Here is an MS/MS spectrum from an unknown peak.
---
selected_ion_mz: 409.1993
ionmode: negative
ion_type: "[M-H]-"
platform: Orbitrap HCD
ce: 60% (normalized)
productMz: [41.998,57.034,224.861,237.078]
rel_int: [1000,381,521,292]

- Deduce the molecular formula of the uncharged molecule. C21H26N6O3
- Annotation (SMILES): c1(NCCN(C)C(=O)OC(C)(C)C)ccc2ncc(-c3ccc(C(N)=O)cc3)n2n1
